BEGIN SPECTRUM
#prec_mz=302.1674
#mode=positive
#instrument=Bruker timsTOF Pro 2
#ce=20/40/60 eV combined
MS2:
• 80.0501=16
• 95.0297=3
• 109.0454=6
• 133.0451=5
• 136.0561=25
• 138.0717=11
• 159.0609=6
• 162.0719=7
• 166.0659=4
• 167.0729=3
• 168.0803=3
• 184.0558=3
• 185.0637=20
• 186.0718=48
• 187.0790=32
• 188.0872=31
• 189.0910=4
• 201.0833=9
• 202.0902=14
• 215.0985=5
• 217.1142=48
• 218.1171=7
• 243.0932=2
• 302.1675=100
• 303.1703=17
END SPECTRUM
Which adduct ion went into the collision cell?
[M+H]+
Monoisotopic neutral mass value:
301.1590
Ion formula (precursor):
C17H21FN3O+
What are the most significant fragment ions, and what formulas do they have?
217.1142 C13H14FN2+, 188.0872 C12H11FN+, 187.0790 C12H10FN+, 186.0718 C12H9FN+, 136.0561 C8H7FN+
Which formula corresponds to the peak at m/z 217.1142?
C13H14FN2+
Which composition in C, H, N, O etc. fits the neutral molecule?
C17H20FN3O
Proposed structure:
CC(C)NC(=O)N(C)C(c1ccc(F)cc1)c1cccnc1
